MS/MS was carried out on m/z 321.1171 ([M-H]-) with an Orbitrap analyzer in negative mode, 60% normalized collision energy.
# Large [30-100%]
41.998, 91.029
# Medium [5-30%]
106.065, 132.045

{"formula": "C15H16F2N4O2", "fragments": "132.045 C8H6NO-; 91.029 C5H3N2-; 41.998 CNO-", "smiles": "c1(C)ccc(C(=O)NC)cc1NC(=O)c1cn(C)nc1C(F)F"}
